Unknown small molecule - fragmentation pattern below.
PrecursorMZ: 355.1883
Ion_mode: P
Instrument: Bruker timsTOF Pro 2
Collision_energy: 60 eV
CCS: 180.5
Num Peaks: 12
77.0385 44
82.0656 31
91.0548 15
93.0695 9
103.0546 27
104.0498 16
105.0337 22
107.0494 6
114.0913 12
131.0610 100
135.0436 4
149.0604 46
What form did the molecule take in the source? [M+H]+. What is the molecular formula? C18H22N6O2. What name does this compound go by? 1-[(2S,4R)-2-[(3-amino-1H-pyrazol-1-yl)methyl]-4-methoxypyrrolidin-1-yl]-2-(1H-indazol-1-yl)ethan-1-one. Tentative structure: c1cn(CC2CC(OC)CN2C(=O)Cn2ncc3ccccc32)nc1N.
